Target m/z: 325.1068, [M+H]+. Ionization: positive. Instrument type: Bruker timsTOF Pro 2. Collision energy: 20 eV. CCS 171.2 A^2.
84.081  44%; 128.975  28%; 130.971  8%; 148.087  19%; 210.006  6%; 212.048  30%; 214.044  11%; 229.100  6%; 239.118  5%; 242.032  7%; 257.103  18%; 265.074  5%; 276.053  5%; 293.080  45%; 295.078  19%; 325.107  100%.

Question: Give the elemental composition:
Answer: C14H17ClN4O3
Question: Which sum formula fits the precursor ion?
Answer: C14H18ClN4O3+
Question: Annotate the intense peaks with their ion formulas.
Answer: 293.080 C13H14ClN4O2+, 276.053 C13H11ClN3O2+, 257.103 C13H13N4O2+, 212.048 C10H11ClNO2+, 148.087 C8H10N3+, 128.975 C5H2ClO2+, 84.081 C5H10N+
Question: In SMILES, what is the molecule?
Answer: C(OC)c1n[nH]c(C2CCCCN2C(=O)c2ccoc2Cl)n1
